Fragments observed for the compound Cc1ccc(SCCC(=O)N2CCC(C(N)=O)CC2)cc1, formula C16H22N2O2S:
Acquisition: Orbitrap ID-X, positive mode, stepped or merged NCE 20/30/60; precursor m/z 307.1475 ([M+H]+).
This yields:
# above 30% of base peak
112.0756; 123.0265; 129.1020; 137.0420; 307.1475
# 5-30%
84.0808; 151.0574; 179.0524
